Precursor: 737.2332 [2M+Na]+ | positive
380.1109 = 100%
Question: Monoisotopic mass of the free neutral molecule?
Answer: 357.1212
Question: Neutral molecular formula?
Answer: C19H19NO6
Question: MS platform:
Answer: Bruker timsTOF Pro 2
Question: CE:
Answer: 20/40/60 eV combined
Question: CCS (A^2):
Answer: 263.2
